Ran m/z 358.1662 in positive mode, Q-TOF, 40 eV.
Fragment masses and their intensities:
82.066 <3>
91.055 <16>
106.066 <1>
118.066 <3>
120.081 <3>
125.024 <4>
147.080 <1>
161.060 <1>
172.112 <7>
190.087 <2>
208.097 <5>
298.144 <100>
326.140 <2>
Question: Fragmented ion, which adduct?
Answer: [M+H]+
Question: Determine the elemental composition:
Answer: C20H23NO5
Question: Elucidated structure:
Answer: COC(C(=O)N1CCC(Cc2occc2C(=O)O)CC1)c1ccccc1
